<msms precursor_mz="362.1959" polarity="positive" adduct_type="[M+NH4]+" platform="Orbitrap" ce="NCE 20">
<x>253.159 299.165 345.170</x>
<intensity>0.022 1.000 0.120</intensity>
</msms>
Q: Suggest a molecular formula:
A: C20H24O5
Q: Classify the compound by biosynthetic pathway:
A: Terpenoids / Diterpenoids / Halimane diterpenoids
Q: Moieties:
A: lactone, furan
Q: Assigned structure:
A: CC1CCC2(C)C3(C)CCC2(OC3=O)C12CC(c1ccoc1)OC2=O
Q: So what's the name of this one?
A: Isochiliolide lactone
Q: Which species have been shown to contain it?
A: Conyza schimperi, Conyza pyrrhopappa, Conyza aegyptiaca
